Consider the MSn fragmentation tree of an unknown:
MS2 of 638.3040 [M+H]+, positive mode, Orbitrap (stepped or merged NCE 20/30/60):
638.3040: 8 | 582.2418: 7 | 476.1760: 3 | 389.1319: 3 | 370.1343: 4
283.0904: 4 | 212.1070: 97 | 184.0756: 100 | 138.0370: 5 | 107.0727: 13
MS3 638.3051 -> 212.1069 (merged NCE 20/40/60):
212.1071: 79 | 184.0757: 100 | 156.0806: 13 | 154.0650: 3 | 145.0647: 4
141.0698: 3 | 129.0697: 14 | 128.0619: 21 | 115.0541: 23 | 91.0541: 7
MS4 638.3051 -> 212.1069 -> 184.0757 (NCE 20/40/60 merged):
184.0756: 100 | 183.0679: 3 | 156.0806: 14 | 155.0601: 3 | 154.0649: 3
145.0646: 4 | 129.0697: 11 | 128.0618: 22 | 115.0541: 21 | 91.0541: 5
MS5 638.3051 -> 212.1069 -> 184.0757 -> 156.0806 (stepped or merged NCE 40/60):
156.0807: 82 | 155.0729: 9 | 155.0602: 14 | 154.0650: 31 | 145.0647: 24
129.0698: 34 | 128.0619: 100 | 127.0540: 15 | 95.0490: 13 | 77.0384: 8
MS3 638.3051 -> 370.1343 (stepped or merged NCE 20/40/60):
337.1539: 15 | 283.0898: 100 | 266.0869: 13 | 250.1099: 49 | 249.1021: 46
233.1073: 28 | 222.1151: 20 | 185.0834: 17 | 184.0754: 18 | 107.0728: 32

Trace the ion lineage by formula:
C38H44N3O4S+ -(C24H30N2O3S)-> C14H14NO+ -(C2H4)-> C12H10NO+ -(CO)-> C11H10N+
- Best-fit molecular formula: C38H43N3O4S
- Propose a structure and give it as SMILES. CCOc1ccc(-c2ccc(Cn3c(CC(C)(C)C(=O)O)c(SC(C)(C)C)c4cc(OCc5ccc(C)cn5)ccc43)cc2)cn1
- Common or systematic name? Fiboflapon
